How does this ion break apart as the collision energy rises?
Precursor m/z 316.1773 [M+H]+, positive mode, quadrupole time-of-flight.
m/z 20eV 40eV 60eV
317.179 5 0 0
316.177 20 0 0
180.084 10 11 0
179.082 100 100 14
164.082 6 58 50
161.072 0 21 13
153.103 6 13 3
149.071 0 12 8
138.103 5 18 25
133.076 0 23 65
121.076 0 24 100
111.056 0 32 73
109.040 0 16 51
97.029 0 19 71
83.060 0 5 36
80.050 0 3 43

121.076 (C7H9N2+) becomes the base peak at high energy, while 179.082 (C9H11N2O2+) holds that role at low energy.
Fragments	179.082 C9H11N2O2+, 164.082 C8H10N3O+, 161.072 C9H9N2O+, 153.103 C8H13N2O+, 149.071 C8H9N2O+, 138.103 C7H12N3+, 133.076 C8H9N2+, 121.076 C7H9N2+
Formula	C16H21N5O2
Smiles	c1(C2OCCC2C(=O)Nc2cc(CC)nc(C)n2)nccn1C
Name	(2R,3R)-N-(6-ethyl-2-methylpyrimidin-4-yl)-2-(1-methyl-1H-imidazol-2-yl)oxolane-3-carboxamide
